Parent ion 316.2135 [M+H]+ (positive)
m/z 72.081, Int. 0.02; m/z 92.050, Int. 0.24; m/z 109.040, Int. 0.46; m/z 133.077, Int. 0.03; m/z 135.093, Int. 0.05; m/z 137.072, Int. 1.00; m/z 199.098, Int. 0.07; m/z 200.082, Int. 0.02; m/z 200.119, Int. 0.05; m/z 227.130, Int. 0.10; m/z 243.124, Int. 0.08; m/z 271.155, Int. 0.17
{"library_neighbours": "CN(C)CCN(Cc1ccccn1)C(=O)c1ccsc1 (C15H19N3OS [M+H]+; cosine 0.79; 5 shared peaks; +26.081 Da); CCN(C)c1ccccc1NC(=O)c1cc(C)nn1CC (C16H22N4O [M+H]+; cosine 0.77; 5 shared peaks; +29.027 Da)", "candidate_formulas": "C9H27ClFN9 (+0.1 ppm), C17H25N5O (+1.0 ppm), C12H25F4N5 (+5.1 ppm), C17H30FNOS (+9.5 ppm), C14H29N5OS (-9.7 ppm); 11 CHNOPSFCl formulas within 10 ppm", "formula": "C17H25N5O", "smiles": "CCn1nc(C)cc1C(=O)N(CCN(C)C)Cc1ccccn1", "instrument": "Bruker timsTOF Pro 2", "collision_energy": "40 eV", "ccs": "174.3"}
